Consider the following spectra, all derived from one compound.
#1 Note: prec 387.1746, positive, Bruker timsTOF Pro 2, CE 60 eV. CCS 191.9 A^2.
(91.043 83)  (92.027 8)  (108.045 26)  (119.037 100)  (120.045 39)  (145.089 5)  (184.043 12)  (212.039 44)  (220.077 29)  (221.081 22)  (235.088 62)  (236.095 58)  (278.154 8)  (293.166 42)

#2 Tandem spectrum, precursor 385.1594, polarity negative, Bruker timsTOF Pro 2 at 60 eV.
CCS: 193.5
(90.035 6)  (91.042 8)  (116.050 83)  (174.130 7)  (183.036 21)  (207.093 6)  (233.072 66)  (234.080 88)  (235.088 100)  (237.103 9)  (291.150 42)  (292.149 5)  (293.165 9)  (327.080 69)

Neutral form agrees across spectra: 386.1673 from 387.1746 as [M+H]+, 386.1667 from 385.1594 as [M-H]-.
From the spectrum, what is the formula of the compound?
C21H26N2O3S
For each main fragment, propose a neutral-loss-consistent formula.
from the [M+H]+ precursor, 236.095 C15H12N2O+; 235.088 C15H11N2O+; 212.039 C9H10NO3S+; 119.037 C7H5NO+; 91.043 C6H5N+
Putative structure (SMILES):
CCS(=O)(=O)Nc1cccc(C(=O)N2CC(C(C)(C)C)c3ccccc32)c1
